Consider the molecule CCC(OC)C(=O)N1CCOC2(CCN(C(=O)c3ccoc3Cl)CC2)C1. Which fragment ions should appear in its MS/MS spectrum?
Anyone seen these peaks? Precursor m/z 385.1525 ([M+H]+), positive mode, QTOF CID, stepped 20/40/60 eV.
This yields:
72.9847 (36, C3H2Cl+), 73.0658 (86, C4H9O+), 86.9640 (70), 128.9744 (999, C5H2ClO2+), 224.0479 (205, C11H11ClNO2+), 285.1007 (341, C13H18ClN2O3+), 367.1422 (110, C18H24ClN2O4+), 385.1530 (823, C18H26ClN2O5+)
CCS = 184.2
